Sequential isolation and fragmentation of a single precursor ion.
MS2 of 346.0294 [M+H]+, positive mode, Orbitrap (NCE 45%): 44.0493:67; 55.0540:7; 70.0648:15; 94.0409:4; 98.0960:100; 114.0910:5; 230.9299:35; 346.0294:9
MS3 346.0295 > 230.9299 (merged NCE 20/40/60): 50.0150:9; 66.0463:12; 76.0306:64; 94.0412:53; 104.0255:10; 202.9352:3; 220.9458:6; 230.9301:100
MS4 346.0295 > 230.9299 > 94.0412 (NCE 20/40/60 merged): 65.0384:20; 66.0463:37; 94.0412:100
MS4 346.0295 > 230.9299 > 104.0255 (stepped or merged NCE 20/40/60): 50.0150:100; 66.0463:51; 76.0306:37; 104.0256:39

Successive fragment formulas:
C13H17INO2+ -(C6H13NO)-> C7H4IO+ -(I)-> C7H4O+
Molecular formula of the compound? C13H16INO2. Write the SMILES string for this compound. c1(C(=O)OC2CCN(C)CC2)ccccc1I. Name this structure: 1-methylpiperidin-4-yl 2-iodobenzoate.
